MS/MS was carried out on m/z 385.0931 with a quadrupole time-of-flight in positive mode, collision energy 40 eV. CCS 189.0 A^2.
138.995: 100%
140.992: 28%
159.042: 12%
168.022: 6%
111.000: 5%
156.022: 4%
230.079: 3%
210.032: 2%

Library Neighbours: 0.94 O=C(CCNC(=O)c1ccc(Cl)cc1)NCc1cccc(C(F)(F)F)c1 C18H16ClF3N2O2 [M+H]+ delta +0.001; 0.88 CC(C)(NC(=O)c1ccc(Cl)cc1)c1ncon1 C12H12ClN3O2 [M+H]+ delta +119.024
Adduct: [M+H]+
Formula: C18H16ClF3N2O2
Smiles: O=C(CCNC(=O)c1ccccc1Cl)NCc1cccc(C(F)(F)F)c1
